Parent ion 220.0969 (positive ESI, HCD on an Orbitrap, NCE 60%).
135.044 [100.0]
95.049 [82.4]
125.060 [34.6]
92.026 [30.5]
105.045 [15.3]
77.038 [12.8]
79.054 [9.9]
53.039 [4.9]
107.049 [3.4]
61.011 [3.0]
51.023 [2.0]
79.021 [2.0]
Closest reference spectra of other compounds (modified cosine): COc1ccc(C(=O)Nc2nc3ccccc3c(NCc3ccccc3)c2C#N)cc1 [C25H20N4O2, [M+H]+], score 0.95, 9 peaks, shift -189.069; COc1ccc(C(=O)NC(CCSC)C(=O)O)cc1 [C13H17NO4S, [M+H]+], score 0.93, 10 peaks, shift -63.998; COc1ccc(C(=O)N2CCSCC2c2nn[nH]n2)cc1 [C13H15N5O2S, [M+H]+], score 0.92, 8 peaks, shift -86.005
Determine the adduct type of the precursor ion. [M+H]+
Neutral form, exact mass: 219.0895
Predicted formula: C12H13NO3
Ion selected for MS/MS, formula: C12H14NO3+
Peak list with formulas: 135.044 C8H7O2+; 107.049 C7H7O+; 95.049 C6H7O+; 92.026 C6H4O+; 79.054 C6H7+; 77.038 C6H5+; 53.039 C4H5+
Chemical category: Benzoic acids and derivatives
In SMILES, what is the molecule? COc1ccc(C(=O)N2CCCC2=O)cc1
What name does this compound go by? aniracetam
